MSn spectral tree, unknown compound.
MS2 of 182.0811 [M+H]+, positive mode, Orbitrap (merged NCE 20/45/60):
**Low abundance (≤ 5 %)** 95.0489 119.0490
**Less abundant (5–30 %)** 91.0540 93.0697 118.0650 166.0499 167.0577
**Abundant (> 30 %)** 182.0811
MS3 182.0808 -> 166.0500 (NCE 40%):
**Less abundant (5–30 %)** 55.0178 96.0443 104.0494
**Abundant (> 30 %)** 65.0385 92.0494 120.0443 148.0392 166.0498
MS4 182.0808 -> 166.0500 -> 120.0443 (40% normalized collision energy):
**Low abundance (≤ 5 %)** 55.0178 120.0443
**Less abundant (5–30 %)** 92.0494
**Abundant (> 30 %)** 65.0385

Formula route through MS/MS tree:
C9H12NO3+ -(CH4)-> C8H8NO3+ -(CH2O2)-> C7H6NO+
1. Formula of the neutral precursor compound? C9H11NO3
2. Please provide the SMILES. CC(C)c1cc(C(=O)O)cc(=O)[nH]1
